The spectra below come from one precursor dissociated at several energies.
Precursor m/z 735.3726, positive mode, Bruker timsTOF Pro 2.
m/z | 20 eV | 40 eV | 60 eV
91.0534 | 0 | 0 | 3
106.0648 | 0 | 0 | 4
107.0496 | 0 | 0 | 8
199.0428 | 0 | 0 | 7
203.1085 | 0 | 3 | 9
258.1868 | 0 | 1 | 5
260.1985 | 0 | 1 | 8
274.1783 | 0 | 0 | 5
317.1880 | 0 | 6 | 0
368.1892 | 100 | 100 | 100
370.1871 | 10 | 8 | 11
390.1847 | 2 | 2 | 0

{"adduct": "[2M+H]+", "fragments": "368.1892 C19H30NO4S+", "formula": "C19H29NO4S", "smiles": "CC(CC(=O)NCc1ccc(S(=O)(=O)CCO)cc1)C1CCCCC1"}
